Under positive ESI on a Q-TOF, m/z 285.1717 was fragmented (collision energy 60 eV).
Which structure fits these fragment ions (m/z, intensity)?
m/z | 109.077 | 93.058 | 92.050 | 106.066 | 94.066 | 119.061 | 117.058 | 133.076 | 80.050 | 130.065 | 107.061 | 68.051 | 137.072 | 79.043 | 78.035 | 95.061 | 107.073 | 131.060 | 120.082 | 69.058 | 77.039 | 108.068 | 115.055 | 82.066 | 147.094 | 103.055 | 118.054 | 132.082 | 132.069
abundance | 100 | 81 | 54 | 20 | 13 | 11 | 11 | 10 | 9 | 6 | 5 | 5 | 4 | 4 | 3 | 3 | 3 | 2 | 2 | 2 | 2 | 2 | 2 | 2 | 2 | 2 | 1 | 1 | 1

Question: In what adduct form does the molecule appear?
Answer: [M+H]+
Question: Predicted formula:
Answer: C16H20N4O
Question: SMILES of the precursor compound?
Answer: Cc1n[nH]c(C)c1CC(=O)N(Cc1cccnc1)C1CC1
